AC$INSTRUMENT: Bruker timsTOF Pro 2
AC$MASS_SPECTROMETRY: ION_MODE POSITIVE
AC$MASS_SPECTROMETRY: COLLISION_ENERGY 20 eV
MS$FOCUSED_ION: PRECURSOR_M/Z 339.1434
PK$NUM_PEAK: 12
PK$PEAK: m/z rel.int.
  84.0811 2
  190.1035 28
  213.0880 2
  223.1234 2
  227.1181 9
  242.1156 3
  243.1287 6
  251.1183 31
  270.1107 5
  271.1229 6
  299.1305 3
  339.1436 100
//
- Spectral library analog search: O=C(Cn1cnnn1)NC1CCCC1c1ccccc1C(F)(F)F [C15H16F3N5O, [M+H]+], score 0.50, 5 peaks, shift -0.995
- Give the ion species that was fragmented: [M+H]+
- Anyone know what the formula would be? C16H17F3N4O
- Label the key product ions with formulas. 270.1107 C14H15F3NO+; 242.1156 C13H15F3N+
- Anyone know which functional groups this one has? amide; benzene ring; trifluoromethyl
- Proposed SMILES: O=C(Cn1ccnn1)NC1CCCC1c1ccccc1C(F)(F)F
- Name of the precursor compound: 2-(1H-1,2,3-triazol-1-yl)-N-{2-[2-(trifluoromethyl)phenyl]cyclopentyl}acetamide
